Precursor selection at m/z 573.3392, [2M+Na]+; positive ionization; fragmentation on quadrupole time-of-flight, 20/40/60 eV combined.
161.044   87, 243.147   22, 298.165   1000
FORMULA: C14H21N5O
GROUPS: urea, pyrrolidine
SMILES: Cc1c(NC(=O)N2CC3C4CCC(C4)C3C2)nnn1C
